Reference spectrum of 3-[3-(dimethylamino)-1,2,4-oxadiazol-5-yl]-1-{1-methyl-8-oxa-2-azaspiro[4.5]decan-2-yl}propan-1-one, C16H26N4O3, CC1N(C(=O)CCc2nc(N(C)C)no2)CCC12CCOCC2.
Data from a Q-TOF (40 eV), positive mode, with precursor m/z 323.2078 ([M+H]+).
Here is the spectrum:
# TALL
238.144 121.101 93.070 95.086
# MEDIUM
109.101 100.039 168.077 139.112 79.054 67.054 105.070 81.070 156.139
# SHORT
91.054 125.035 77.039
